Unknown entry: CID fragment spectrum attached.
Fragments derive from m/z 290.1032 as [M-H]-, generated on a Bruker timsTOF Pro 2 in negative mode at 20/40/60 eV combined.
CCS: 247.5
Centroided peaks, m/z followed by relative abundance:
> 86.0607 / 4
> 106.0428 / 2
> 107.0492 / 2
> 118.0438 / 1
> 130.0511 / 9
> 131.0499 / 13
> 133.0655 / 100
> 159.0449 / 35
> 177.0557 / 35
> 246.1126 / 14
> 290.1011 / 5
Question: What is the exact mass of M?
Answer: 291.1107
Question: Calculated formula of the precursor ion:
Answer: C15H16NO5-
Question: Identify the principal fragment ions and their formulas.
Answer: 246.1126 C14H16NO3-; 159.0449 C10H7O2-; 133.0655 C9H9O-
Question: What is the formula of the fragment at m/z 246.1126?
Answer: C14H16NO3-
Question: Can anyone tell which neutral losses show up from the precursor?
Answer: CO2 (carbon dioxide) to 246.1126
Question: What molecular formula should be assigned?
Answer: C15H17NO5
Question: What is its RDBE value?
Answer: 8
Question: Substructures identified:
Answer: carboxylic acid, amide, benzene ring, morpholine
Question: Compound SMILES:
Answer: O=C(O)C1COCCN1C(=O)C1COc2ccccc2C1
